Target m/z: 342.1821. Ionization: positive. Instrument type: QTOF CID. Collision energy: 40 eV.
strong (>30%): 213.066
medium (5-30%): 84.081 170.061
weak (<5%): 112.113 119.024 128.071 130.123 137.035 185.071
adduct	[M+H]+
formula	C19H23N3O3
precursor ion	C19H24N3O3+
fragments	213.066 C12H9N2O2+; 170.061 C11H8NO+; 84.081 C5H10N+
diagnostic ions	84.081 = tetrahydropyridinium (piperidine type)
smiles	C1CC(OCC)CCN1C(=O)Nc1cccc(Oc2ccccc2)n1
